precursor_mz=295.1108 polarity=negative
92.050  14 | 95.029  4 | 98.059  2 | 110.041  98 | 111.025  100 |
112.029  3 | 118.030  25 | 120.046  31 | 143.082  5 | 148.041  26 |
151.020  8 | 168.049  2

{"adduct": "[M-H]-", "candidate_formulas": "C14H17FN2O4 (+2.8 ppm), C22H16O (-6.9 ppm), C9H17F5N2O3 (+7.2 ppm), C11H21FN2O4S (-8.5 ppm); 32 CHNOPSFCl formulas within 10 ppm", "formula": "C14H17FN2O4", "fragments": "148.041 C8H6NO2-; 120.046 C7H6NO-; 118.030 C7H4NO-; 111.025 C6H4FO-; 92.050 C6H6N-", "groups": "amide; alcohol; benzene ring; piperidine; aryl fluoride", "smiles": "NC(=O)C1(O)CCN(C(=O)COc2ccccc2F)CC1", "instrument": "Bruker timsTOF Pro 2", "collision_energy": "40 eV", "ccs": "169.2"}
